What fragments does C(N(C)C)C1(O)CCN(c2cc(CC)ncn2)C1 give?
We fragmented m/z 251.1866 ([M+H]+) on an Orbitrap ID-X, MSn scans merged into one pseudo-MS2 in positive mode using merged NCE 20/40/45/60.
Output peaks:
58.0650 40 C3H8N+, 136.0868 13 C7H10N3+, 150.1023 7 C8H12N3+, 188.1182 11 C11H14N3+, 189.1260 10 C11H15N3+, 192.1131 8 C10H14N3O+, 233.1762 10 C13H21N4+, 251.1868 100 C13H23N4O+
